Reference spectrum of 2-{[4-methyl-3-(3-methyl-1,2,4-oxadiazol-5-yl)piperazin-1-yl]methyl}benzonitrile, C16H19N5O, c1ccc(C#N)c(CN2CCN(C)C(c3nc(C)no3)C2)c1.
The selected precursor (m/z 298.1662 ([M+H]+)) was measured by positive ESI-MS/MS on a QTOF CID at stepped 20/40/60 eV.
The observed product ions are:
- 214.134 [0.82]
- 171.092 [0.03]
- 116.050 [0.15]
- 98.084 [1.00]
- 97.076 [0.08]
- 83.061 [0.10]
